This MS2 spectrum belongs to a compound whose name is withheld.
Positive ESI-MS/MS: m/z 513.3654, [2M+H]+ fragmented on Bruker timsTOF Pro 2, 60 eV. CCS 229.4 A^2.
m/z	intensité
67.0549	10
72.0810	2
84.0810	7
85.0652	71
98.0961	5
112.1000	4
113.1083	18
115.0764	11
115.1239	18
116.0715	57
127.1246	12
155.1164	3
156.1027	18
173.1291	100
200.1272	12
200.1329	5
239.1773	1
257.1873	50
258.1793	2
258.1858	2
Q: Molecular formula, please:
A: C13H24N2O3
Q: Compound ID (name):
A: 1-(3,5-dimethylpiperazin-1-yl)-2-[(oxolan-2-yl)methoxy]ethan-1-one
Q: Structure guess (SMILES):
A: CC1CN(C(=O)COCC2CCCO2)CC(C)N1
